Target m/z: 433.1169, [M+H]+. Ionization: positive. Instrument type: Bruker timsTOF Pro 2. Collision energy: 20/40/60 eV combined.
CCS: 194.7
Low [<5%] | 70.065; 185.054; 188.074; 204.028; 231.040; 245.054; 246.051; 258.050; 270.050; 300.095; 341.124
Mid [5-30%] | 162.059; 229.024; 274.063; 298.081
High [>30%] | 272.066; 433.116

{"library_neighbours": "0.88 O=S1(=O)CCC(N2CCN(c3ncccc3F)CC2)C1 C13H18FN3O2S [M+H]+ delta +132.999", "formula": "C20H21FN4O2S2", "fragments": "298.081 C16H13FN3S+; 272.066 C14H11FN3S+; 231.040 C12H8FN2S+; 229.024 C12H6FN2S+; 162.059 C6H12NO2S+", "rdbe": "12", "groups": "sulfone, tertiary amine, benzene ring, piperazine, thiophene, pyrimidine, aryl fluoride", "smiles": "O=S1(=O)CCC(N2CCN(c3ncnc4scc(-c5ccc(F)cc5)c34)CC2)C1"}
